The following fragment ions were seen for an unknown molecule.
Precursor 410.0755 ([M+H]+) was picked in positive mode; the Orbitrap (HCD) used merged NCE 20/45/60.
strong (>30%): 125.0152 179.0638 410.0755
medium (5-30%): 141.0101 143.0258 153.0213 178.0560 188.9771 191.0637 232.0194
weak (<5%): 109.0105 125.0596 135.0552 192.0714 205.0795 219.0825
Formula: C18H20ClN3O2S2
Smiles: C(Cn1nc(C)c(-c2ccsc2)c1C)NS(=O)(=O)c1cccc(Cl)c1C
